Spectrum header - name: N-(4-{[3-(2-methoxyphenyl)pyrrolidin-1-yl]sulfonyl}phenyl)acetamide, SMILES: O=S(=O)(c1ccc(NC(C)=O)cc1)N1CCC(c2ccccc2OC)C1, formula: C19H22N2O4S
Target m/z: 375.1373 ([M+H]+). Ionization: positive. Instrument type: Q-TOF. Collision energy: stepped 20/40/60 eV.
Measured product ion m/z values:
Strong: 198.023 / 161.097 / 375.138 / 267.081 / 134.061. Medium: 108.046 / 227.050 / 146.076 / 91.055 / 121.066 / 93.035 / 176.108.
Ion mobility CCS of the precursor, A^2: 186.3
